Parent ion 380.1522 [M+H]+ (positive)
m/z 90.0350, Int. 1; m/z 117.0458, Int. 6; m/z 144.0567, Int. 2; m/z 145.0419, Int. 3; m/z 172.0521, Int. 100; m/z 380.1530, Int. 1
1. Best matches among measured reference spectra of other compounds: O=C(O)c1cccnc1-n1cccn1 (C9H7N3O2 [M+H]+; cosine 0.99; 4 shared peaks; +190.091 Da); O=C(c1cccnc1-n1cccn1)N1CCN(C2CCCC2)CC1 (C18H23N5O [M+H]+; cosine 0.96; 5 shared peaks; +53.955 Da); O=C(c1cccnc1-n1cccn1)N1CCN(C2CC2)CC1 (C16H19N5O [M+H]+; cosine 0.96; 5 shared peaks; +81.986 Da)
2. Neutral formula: C20H18FN5O2
3. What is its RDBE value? 14
4. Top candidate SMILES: CN(C(=O)c1cccnc1-n1cccn1)C1CCN(c2ccccc2F)C1=O
5. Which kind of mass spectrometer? Bruker timsTOF Pro 2
6. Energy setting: stepped 20/40/60 eV
7. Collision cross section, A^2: 183.6
